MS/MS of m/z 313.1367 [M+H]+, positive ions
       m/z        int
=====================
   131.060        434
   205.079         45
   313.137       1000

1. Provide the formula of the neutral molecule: C18H20N2OS
2. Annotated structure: Cc1cccc(OCCCSCc2nc3ccccc3[nH]2)c1
3. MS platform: Orbitrap ID-X
4. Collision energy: NCE 20%
